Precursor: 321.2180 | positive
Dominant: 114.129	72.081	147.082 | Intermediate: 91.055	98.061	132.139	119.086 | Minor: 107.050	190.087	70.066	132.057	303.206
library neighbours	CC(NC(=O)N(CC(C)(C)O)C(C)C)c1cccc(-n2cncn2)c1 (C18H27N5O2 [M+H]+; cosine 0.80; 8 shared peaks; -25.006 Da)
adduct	[M+H]+
candidate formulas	C18H28N2O3 (+2.3 ppm), C15H32N2O3S (-8.2 ppm), C16H27F3N2O (+9.9 ppm); 15 CHNOPSFCl formulas within 10 ppm
formula	C18H28N2O3
precursor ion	C18H29N2O3+
smiles	CC(C)N(CC(C)(C)O)C(=O)NCC1CCOc2ccccc21
instrument	Bruker timsTOF Pro 2
collision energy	40 eV
ccs	174.5
